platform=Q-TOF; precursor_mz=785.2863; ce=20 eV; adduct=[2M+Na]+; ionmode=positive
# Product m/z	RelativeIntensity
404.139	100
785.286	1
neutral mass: 381.1489
formula: C21H20FN3O3
rdbe: 13
